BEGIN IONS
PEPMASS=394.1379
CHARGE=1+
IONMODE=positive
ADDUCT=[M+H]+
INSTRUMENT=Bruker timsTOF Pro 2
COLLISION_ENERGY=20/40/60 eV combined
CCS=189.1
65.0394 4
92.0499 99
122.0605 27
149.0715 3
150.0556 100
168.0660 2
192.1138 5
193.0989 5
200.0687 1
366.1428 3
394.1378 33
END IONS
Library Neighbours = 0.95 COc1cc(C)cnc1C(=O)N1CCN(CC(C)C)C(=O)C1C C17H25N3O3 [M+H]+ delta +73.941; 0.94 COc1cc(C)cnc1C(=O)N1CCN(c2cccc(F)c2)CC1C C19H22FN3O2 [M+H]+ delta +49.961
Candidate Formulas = C19H18F3N3O3 (+1.5 ppm), C12H23F3N3O6P (+7.5 ppm), C10H22ClF2N7O5 (-8.3 ppm); 139 CHNOPSFCl formulas within 10 ppm
Formula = C19H18F3N3O3
Neutral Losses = CO (carbon monoxide) to 366.1428
Smiles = COc1cc(C)cnc1C(=O)N1CCNC(=O)C1c1ccc(C(F)(F)F)cc1
